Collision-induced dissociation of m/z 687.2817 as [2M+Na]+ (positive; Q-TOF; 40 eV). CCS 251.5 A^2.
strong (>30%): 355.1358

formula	C14H19F3N4O2
